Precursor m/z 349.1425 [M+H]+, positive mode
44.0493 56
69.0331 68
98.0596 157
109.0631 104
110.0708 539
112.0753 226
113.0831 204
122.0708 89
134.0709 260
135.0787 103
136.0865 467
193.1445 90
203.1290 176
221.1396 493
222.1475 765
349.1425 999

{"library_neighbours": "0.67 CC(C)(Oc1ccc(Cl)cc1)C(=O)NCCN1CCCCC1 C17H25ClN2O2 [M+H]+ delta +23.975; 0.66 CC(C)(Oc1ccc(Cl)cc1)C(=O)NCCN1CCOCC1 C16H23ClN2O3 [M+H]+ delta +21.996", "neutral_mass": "348.1353", "formula": "C17H21ClN4O2", "smiles": "Cc1ccc(NCCNC(=O)C(C)(C)Oc2ccc(Cl)cc2)nn1", "instrument": "Orbitrap ID-X", "collision_energy": "stepped or merged NCE 20/30/60"}
